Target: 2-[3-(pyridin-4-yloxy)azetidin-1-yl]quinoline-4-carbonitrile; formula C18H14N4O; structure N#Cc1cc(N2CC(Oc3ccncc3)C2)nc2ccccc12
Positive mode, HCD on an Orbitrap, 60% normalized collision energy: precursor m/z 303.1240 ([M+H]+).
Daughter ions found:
171.0553; 100 / 208.0869; 22 <C13H10N3+> / 153.0446; 22 <C10H5N2+> / 182.0713; 11 <C11H8N3+> / 193.0634; 9 <C12H7N3+> / 181.0761; 5 <C12H9N2+> / 207.0791; 4 <C13H9N3+> / 140.0494; 3 <C10H6N+> / 206.0712; 3 <C13H8N3+> / 168.0682; 2 <C11H8N2+>
